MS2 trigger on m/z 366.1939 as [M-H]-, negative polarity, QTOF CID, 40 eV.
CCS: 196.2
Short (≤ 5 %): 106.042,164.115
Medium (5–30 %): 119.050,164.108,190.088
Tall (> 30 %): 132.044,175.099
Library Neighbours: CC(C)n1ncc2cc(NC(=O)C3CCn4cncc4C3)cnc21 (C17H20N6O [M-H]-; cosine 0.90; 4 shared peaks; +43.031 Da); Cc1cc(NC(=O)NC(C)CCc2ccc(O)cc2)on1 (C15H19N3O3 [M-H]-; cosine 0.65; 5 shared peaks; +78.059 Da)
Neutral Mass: 367.2008
Formula: C20H25N5O2
Precursor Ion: C20H24N5O2-
Smiles: CC(CCc1ccc(O)cc1)NC(=O)Nc1cnc2c(cnn2C(C)C)c1
